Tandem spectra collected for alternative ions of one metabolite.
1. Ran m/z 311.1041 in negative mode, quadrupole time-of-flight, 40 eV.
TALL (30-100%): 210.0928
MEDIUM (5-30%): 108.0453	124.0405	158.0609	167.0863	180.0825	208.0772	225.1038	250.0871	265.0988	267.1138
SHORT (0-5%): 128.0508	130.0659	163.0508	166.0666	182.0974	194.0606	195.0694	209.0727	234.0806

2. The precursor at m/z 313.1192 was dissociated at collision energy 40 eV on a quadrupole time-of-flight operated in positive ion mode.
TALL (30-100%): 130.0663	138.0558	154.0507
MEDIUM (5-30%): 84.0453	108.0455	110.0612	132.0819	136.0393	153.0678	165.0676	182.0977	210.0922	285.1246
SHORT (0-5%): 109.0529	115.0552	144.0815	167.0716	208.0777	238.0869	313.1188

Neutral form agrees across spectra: 312.1114 from 311.1041 as [M-H]-, 312.1119 from 313.1192 as [M+H]+.
Formula: C17H16N2O4
Fragments: from the [M+H]+ precursor, 165.0676 C8H9N2O2+; 138.0558 C7H8NO2+; 132.0819 C9H10N+; 130.0663 C9H8N+; 110.0612 C6H8NO+
Smiles: Cn1cc(C(=O)N2Cc3ccccc3CC2C(=O)O)ccc1=O
